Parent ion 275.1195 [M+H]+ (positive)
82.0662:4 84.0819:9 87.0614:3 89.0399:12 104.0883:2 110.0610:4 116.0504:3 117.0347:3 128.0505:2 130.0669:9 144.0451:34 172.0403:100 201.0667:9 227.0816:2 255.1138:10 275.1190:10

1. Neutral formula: C15H15FN2O2
2. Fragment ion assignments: 255.1138 C15H15N2O2+; 172.0403 C10H6NO2+; 130.0669 C6H9FNO+
3. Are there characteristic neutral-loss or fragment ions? 84.0819 = tetrahydropyridinium (piperidine type)
4. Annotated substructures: amide, benzene ring, pyridine, piperidine
5. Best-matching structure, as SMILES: O=C(c1c[nH]c(=O)c2ccccc12)N1CCCC(F)C1
6. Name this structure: 4-(3-fluoropiperidine-1-carbonyl)-1,2-dihydroisoquinolin-1-one
7. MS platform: Bruker timsTOF Pro 2
8. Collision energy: 40 eV
9. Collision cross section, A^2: 161.6
